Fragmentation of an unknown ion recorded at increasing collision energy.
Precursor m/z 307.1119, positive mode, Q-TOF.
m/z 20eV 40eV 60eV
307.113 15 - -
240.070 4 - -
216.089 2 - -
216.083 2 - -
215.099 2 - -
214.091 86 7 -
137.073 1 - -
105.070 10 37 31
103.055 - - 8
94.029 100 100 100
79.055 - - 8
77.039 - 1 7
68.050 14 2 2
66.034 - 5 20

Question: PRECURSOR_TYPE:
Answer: [M+H]+
Question: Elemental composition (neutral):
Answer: C15H18N2O3S
Question: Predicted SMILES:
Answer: O=C(NCCS(=O)(=O)CCc1ccccc1)c1ccc[nH]1
Question: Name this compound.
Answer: N-[2-(2-phenylethanesulfonyl)ethyl]-1H-pyrrole-2-carboxamide
